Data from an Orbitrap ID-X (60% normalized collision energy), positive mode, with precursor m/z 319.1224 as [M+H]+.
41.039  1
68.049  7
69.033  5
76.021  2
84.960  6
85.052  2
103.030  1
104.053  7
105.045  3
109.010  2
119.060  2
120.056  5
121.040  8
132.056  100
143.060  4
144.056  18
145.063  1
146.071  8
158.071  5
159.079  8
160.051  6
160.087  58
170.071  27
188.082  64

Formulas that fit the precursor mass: C9H17F3N4O5 (+0.1 ppm), C15H24ClO3P (-0.1 ppm), C15H18N4O2S (+0.2 ppm), C8H21ClFN6O2P (+4.7 ppm); 29 CHNOPSFCl formulas within 5 ppm. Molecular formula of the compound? C15H18N4O2S. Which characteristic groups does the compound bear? amide; nitrile; thioether; pyridine; morpholine. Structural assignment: N#Cc1cccc(N2CCOC(C(=O)N3CCSCC3)C2)n1.
